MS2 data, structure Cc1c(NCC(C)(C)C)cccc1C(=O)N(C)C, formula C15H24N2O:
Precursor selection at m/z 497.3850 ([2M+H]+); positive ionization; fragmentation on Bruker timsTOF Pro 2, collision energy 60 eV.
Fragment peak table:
Product m/z, INTENSITY %
204.139, 100.0
176.144, 30.9
249.196, 27.3
179.119, 20.6
72.045, 20.0
120.082, 11.5
106.066, 5.7
134.062, 3.7
